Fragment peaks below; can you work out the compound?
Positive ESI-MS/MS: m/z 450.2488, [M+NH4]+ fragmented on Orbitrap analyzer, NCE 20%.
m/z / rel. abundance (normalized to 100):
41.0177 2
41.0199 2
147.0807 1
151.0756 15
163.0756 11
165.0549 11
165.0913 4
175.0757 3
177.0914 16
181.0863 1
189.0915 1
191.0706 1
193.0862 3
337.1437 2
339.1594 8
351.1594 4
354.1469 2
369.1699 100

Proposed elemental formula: C24H32O7. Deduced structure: COCC(Cc1ccc(OC)c(OC)c1)C(COC)Cc1cc(OC)c2c(c1)OCO2. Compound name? Niranthin. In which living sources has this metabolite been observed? Phyllanthus niruri, Phyllanthus urinaria and others.
